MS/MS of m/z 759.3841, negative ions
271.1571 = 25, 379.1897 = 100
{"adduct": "[2M-H]-", "formula": "C20H24N6O2", "fragments": "379.1897 C20H23N6O2-; 271.1571 C15H19N4O-", "smiles": "Cc1nc(C(=O)N2CCC(C3OCCC3Nc3ccc(C#N)cn3)CC2)c[nH]1", "instrument": "Bruker timsTOF Pro 2", "collision_energy": "20/40/60 eV combined", "ccs": "278.7"}
